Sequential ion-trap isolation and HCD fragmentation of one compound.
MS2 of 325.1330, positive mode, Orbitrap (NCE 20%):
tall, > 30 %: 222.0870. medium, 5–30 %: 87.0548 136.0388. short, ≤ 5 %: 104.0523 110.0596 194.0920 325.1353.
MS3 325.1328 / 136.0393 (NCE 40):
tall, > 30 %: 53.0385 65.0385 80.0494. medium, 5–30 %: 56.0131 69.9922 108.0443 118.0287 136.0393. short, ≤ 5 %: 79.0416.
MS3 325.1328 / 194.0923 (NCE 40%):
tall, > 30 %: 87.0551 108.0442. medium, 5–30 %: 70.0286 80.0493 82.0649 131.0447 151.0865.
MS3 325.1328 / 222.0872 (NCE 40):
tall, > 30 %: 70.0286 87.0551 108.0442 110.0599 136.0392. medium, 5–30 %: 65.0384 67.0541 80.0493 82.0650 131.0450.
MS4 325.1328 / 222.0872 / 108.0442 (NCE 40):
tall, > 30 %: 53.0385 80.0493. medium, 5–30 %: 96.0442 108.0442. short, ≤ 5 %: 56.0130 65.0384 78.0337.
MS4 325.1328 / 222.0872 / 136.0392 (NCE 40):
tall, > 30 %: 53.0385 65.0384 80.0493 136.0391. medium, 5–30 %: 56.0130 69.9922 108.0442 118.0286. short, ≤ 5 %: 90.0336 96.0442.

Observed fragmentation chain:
C14H21N4O3S+, minus C7H15N3OS gives C7H6NO2+
C14H21N4O3S+, minus C5H9NOS gives C9H12N3O2+
C14H21N4O3S+, minus C4H9NS gives C10H12N3O3+, minus C4H6N2O2 gives C6H6NO+
C14H21N4O3S+, minus C4H9NS gives C10H12N3O3+, minus C3H6N2O gives C7H6NO2+
- Which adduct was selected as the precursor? [M+H]+
- Formula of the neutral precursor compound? C14H20N4O3S
- SMILES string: C(=O)(NCC(c1ccco1)N1CCSCC1)N1CCNC1=O
